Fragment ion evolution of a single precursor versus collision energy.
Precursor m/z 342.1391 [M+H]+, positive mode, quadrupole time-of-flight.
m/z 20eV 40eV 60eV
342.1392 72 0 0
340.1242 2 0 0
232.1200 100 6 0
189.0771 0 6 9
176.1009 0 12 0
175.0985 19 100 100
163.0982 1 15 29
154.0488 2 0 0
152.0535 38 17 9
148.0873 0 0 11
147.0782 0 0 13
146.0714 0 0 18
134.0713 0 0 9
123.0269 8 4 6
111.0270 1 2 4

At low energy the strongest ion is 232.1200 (C11H14N5O+), but at high energy 175.0985 (C9H11N4+) outgrows it.
FRAGMENTS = 232.1200 C11H14N5O+; 175.0985 C9H11N4+; 163.0982 C8H11N4+; 152.0535 C8H10NS+; 148.0873 C8H10N3+; 146.0714 C8H8N3+
FORMULA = C17H19N5OS
SMILES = Cc1nn(C)c2ncc(NC(=O)CN3CCc4sccc4C3)cc12
